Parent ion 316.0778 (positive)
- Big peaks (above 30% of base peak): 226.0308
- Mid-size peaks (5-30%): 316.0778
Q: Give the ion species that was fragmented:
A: [M+H]+
Q: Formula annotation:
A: C17H11F2NO3
Q: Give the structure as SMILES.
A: COc1ccc(C(=O)c2c[nH]c3cc(F)c(F)cc3c2=O)cc1
Q: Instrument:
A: Orbitrap ID-X
Q: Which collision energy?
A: NCE 20
